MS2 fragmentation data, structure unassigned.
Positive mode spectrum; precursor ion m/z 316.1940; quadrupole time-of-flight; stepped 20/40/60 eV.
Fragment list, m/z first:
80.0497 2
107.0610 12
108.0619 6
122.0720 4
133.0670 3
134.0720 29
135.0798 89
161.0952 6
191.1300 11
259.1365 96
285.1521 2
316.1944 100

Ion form [M+H]+; neutral M computed as 316.1940 - 1.0073 = 315.1867.
15 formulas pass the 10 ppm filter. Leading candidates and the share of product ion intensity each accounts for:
C17H22FN5 +2.5 ppm, 97%
C9H26FN7O2S +4.6 ppm, 77%
C14H26FN5S -8.2 ppm, 60%
With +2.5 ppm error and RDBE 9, C17H22FN5 fits the fragments better than the alternatives.
So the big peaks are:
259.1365 C14H16FN4+, loss of C3H7N
191.1300 C10H15N4+, loss of C7H8FN
161.0952 C9H11N3+, loss of C8H12FN2
135.0798 C7H9N3+, loss of C10H14FN2
134.0720 C7H8N3+, loss of C10H15FN2
122.0720 C6H8N3+, loss of C11H15FN2
So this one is 2-fluoro-5-methyl-N-{[2-(4-methylpiperazin-1-yl)pyrimidin-5-yl]methyl}aniline, C17H22FN5, with SMILES Cc1ccc(F)c(NCc2cnc(N3CCN(C)CC3)nc2)c1.
